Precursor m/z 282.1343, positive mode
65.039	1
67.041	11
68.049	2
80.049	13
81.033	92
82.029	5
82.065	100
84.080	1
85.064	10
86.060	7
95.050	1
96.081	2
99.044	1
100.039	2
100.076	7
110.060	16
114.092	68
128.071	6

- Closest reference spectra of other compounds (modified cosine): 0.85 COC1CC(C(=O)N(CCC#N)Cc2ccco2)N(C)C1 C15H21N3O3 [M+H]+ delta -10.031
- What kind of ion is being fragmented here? [M+H]+
- Elemental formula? C14H19NO5
- What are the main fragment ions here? 114.092 C6H12NO+; 110.060 C6H8NO+; 100.076 C5H10NO+; 85.064 C5H9O+; 82.065 C5H8N+; 81.033 C5H5O+; 80.049 C5H6N+; 67.041 C4H5N+
- Propose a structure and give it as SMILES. COCC1(C(=O)O)CCCN1C(=O)CCc1ccco1
- Instrument: Bruker timsTOF Pro 2
- CE: 60 eV
- CCS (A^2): 156.1
